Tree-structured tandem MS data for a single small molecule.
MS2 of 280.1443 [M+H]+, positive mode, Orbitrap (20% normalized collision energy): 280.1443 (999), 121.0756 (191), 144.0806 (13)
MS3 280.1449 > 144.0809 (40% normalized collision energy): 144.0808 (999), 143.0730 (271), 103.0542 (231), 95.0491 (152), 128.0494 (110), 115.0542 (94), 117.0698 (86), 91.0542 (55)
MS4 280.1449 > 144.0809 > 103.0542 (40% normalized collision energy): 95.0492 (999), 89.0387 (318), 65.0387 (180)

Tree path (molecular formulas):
C17H18N3O+ -(C7H8N2O)-> C10H10N+ -(C2H3N)-> C8H7+
FORMULA: C17H17N3O
NAME: Ramosetron
SMILES: Cn1cc(C(=O)C2CCc3nc[nH]c3C2)c2ccccc21
